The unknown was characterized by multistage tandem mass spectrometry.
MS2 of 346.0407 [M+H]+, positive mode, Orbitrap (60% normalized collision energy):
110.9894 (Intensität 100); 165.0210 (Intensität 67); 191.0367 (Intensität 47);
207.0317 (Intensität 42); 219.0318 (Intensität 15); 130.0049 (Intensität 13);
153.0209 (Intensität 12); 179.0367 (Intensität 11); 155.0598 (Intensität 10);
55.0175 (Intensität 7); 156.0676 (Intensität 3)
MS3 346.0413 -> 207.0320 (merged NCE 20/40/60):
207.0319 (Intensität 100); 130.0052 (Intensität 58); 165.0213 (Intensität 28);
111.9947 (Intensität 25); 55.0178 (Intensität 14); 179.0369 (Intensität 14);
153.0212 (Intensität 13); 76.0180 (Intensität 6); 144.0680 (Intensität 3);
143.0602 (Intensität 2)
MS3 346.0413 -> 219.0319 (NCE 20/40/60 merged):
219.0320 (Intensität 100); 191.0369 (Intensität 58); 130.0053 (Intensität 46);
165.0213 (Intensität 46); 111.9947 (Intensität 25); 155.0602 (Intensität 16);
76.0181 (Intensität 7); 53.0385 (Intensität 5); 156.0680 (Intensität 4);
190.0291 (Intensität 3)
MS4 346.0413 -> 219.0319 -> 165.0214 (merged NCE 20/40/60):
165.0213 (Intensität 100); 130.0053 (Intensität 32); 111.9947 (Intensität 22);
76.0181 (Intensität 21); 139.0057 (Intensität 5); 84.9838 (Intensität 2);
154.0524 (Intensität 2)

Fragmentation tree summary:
C16H13ClN3O2S+ -(C6H5NOS)-> C10H8ClN2O+
C16H13ClN3O2S+ -(C5H5NOS)-> C11H8ClN2O+ -(C3H2O)-> C8H6ClN2+
- Deduce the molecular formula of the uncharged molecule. C16H12ClN3O2S
- Output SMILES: O=C(c1ccsc1)N1CCc2nc3ccc(Cl)cn3c(=O)c2C1
